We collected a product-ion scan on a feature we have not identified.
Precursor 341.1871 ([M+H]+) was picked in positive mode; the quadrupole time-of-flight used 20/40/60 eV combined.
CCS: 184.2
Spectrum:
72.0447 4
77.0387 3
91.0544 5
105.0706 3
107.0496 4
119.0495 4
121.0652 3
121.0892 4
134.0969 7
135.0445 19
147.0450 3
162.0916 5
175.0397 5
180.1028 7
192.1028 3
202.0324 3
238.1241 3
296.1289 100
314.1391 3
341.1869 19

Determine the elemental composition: C20H24N2O3
Inferred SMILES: c1c(C(=O)N(C)C)ccc(C)c1OCC(=O)Nc1cc(C)cc(C)c1
